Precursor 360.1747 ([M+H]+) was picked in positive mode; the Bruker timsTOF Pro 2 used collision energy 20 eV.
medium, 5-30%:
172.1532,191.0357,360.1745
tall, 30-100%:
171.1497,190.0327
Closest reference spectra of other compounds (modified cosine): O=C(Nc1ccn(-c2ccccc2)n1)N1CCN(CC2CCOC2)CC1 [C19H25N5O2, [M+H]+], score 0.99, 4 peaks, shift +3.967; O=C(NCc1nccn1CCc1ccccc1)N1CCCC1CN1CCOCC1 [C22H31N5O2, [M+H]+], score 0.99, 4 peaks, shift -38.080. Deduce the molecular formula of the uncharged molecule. C19H25N3O2S. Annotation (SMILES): Cc1ccc(-c2c[nH]cc2C(=O)N2CCC(NC(=O)C(C)C)CC2)s1.
